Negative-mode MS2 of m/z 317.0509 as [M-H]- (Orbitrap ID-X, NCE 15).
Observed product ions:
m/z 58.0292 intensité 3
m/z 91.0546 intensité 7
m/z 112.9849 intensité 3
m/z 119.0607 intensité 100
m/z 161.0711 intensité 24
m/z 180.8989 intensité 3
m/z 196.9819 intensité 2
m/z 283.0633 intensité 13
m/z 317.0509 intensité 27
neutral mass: 318.0594
precursor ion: C16H14ClN2OS-
formula: C16H15ClN2OS
smiles: O=C(CSCc1ccc(Cl)cc1)NN=Cc1ccccc1
name: N'-benzylidene-2-[(4-chlorobenzyl)sulfanyl]acetohydrazide
